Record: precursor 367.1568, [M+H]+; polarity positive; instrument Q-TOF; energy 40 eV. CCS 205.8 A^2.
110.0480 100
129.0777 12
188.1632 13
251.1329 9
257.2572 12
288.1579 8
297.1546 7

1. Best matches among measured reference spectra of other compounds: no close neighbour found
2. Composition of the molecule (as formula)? C20H19FN4O2
3. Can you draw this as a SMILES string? Cc1c(C(=O)O)nnn1-c1cccc2c1CCN(Cc1ccccc1F)C2
